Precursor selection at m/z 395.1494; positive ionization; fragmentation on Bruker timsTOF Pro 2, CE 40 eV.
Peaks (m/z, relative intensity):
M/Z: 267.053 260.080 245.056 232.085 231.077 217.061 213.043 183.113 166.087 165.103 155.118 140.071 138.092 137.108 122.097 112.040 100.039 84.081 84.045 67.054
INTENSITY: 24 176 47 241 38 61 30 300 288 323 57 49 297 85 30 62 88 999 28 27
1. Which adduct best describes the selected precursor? [M+H]+
2. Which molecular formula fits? C18H23ClN4O4
3. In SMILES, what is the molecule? COc1cc(-c2noc(CCC(=O)N3CCCC(N)C3)n2)cc(Cl)c1OC
